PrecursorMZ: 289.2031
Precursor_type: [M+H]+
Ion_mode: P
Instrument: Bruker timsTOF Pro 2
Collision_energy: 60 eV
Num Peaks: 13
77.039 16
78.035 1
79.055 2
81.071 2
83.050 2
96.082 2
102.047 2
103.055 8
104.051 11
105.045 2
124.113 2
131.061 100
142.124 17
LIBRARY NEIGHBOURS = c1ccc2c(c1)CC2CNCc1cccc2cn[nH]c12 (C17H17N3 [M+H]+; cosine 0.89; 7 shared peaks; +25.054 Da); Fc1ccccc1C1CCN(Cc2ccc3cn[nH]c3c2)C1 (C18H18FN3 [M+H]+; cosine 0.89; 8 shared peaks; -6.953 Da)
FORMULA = C16H24N4O
DIAGNOSTIC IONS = 77.039 = phenyl
GROUPS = alcohol, secondary amine, tertiary amine, benzene ring, piperidine, pyrazole
SMILES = OCC1CCN(CCNCc2cccc3cn[nH]c23)CC1
